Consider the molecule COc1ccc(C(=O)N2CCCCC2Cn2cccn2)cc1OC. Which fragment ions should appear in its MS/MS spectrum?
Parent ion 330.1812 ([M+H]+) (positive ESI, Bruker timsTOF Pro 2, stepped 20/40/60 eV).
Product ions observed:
(77.0385 11)
(94.0413 6)
(122.0363 8)
(137.0600 14)
(165.0552 90)
(246.1128 17)
(247.1187 9)
(262.1442 100)
CCS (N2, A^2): 179.5
